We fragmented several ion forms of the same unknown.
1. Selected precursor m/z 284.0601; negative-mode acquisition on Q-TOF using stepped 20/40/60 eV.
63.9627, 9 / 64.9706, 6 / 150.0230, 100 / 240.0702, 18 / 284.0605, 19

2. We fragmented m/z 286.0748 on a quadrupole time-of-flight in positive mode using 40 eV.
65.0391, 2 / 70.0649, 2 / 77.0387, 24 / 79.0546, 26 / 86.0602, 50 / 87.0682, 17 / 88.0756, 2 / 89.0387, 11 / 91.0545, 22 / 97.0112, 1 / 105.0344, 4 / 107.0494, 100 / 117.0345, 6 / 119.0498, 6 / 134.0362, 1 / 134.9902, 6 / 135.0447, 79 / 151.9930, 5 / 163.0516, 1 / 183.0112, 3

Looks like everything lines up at 285.0674 from 284.0601 as [M-H]-, 285.0675 from 286.0748 as [M+H]+ neutral.
Question: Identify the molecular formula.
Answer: C12H15NO5S
Question: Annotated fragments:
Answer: from the [M-H]- precursor, 240.0702 C11H14NO3S-; 150.0230 C4H8NO3S-; 64.9706 HO2S-; 63.9627 O2S-
Question: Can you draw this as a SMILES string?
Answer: Cc1ccc(C(=O)O)cc1S(=O)(=O)N1CCOCC1
